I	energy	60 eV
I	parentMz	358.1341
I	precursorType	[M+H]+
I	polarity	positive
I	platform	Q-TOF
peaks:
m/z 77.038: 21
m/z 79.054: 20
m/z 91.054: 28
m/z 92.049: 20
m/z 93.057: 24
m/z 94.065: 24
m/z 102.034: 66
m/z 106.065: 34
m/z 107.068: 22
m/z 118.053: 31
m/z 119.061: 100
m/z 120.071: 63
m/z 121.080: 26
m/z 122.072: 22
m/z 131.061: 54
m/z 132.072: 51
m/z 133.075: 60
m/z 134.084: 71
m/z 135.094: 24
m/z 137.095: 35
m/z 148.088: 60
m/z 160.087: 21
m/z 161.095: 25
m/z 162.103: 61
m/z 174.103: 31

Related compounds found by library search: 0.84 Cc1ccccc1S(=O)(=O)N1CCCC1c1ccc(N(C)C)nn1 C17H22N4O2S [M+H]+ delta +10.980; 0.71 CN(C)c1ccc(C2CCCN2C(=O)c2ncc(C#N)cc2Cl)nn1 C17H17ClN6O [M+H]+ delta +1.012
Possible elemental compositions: C25H15N3 (+0.6 ppm), C17H19N5O2S (+2.5 ppm), C14H17F2N5O4 (+5.5 ppm), C11H22Cl2FN7O (+6.0 ppm), C10H21F5N3O3P (+7.7 ppm); 77 CHNOPSFCl formulas within 10 ppm
Elemental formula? C17H19N5O2S
Annotate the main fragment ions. 134.084 C8H10N2+; 119.061 C7H7N2+; 102.034 C7H4N+
Indicative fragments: 77.038 = phenyl
Report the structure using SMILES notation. CN(C)c1ccc(C2CCCN2S(=O)(=O)c2ccccc2C#N)nn1
